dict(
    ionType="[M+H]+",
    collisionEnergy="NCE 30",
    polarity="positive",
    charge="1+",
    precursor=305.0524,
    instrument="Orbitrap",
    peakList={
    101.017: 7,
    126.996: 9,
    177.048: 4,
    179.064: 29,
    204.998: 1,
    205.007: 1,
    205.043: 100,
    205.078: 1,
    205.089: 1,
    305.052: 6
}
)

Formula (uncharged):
C13H12N4OS2
Structural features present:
amide; pyridine; thiophene; thiazole
Candidate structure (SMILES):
Cc1cc(C)c2c(N)c(C(=O)Nc3nccs3)sc2n1
